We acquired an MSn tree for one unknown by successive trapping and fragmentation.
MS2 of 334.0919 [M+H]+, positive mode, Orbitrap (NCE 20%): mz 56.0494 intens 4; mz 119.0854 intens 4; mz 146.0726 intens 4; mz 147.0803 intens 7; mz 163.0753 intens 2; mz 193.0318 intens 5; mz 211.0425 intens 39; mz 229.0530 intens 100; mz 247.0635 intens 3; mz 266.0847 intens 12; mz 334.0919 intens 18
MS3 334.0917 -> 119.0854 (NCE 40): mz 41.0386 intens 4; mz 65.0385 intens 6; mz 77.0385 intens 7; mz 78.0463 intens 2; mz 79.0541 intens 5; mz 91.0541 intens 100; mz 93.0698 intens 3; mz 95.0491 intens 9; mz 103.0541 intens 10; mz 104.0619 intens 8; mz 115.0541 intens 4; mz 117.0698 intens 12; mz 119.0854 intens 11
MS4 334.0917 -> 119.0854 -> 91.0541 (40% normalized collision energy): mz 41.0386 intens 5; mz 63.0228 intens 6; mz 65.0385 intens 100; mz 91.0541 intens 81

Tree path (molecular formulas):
C14H18F2NO4S+ -(C5H7F2NO4S)-> C9H11+ -(C2H4)-> C7H7+
Q: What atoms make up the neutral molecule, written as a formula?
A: C14H17F2NO4S
Q: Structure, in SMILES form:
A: c12cccc(S(=O)(=O)N3CC(OC(F)F)C3)c1OC(C)(C)C2
Q: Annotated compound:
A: 3-(difluoromethoxy)-1-[(2,2-dimethyl-2,3-dihydro-1-benzofuran-7-yl)sulfonyl]azetidine
